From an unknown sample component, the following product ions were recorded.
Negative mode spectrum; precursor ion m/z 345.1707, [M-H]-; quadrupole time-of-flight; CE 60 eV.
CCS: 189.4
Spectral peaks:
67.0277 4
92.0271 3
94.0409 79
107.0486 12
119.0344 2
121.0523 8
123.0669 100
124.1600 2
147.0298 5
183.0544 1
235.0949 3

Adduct [M-H]- -> M = 345.1707 + 1.0073 = 346.1780 Da
Accurate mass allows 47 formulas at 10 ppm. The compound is C21H22N4O (-4.0 ppm, 13 rings plus double bonds).
Fragment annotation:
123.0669 C5H7N4-, loss of C16H14O
94.0409 C4H4N3-, loss of C17H17NO
Structural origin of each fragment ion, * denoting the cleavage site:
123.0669 *NCc1nccc(N)n1
94.0409 *c1nccc(N)n1
All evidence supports C21H22N4O with the connectivity C(c1ccccc1)C(Cc1ccccc1)C(=O)NCc1nccc(N)n1.
